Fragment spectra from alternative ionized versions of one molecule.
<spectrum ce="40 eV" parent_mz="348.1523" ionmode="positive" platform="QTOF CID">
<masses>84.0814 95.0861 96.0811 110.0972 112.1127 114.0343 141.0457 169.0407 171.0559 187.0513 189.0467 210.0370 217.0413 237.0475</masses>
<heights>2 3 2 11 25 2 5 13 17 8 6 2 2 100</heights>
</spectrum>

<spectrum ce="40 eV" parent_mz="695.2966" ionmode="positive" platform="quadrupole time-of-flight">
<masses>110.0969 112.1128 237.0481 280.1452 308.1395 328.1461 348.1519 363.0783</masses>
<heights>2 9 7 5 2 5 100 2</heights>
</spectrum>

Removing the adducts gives 347.1450 from 348.1523 as [M+H]+, 347.1447 from 695.2966 as [2M+H]+.
1. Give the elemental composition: C18H19F2N3O2
2. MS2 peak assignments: from the [2M+H]+ precursor, 348.1519 C18H20F2N3O2+; 328.1461 C18H19FN3O2+; 112.1128 C7H14N+
3. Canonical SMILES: O=C(c1c[nH]nc1-c1cccc(OC(F)F)c1)N1CCCC2(CC2)C1
